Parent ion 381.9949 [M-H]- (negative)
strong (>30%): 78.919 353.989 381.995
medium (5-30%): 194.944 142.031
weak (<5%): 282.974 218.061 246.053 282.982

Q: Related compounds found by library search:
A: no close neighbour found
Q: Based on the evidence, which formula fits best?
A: C16H10BrN5O2
Q: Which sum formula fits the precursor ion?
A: C16H9BrN5O2-
Q: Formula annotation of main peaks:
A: 194.944 C8H4BrO-, 142.031 C9H4NO-, 78.919 Br-
Q: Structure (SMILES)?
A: c1(-c2cccc(NC(=O)c3cc4cc(Br)ccc4o3)c2)nnn[nH]1
Q: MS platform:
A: Bruker timsTOF Pro 2
Q: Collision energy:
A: 20/40/60 eV combined
Q: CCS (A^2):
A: 191.3
